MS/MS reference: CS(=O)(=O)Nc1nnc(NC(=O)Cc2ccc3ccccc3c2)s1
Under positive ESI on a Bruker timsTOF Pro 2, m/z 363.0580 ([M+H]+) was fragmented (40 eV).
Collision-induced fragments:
73.9931(5); 116.0153(100); 118.0116(6)
140.0621(11); 141.0703(75); 168.0576(48)
195.0009(50); 196.9964(6)
CCS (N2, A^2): 188.4
